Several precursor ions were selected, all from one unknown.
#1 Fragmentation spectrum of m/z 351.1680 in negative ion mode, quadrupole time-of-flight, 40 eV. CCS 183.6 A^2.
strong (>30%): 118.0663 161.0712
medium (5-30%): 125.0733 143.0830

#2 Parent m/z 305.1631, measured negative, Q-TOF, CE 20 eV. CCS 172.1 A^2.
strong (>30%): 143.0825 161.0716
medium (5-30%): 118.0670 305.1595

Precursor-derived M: 306.1698 from 351.1680 as [M+HCOO]-, 306.1704 from 305.1631 as [M-H]-.
1. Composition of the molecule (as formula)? C15H22N4O3
2. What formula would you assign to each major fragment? from the [M+HCOO]- precursor, 161.0712 C9H9N2O-; 143.0830 C6H11N2O2-; 125.0733 C6H9N2O-; 118.0663 C8H8N-
3. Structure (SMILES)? CC(NC(=O)NCC1CCCO1)c1ccc(NC(N)=O)cc1
